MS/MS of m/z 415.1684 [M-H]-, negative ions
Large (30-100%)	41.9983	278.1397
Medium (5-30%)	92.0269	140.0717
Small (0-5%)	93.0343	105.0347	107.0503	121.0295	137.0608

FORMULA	C22H25FN2O5
FRAGMENTS	278.1397 C15H20NO4-; 140.0717 C7H10NO2-; 92.0269 C6H4O-; 41.9983 CNO-
DIAGNOSTIC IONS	41.9983 = cyanate
GROUPS	amide; methoxy; carbamate; benzene ring; aryl fluoride
SMILES	COc1ccc(C(=O)NC2CCCC(OC(=O)Nc3ccc(F)cc3)C2)c(OC)c1
INSTRUMENT	Orbitrap ID-X, MSn scans merged into one pseudo-MS2
COLLISION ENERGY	NCE 15/20/40/60 merged
